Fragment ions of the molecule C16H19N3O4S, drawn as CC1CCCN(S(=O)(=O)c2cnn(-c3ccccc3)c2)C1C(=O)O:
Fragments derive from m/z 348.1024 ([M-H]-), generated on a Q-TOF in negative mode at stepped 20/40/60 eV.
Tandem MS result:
	348.103 = 594 C16H18N3O4S-
	277.103 = 67 C14H17N2O2S-
	207.024 = 649 C9H7N2O2S-
	143.062 = 1000 C9H7N2-
	141.046 = 31 C9H5N2-
	116.051 = 217
	92.051 = 253
CCS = 178.7
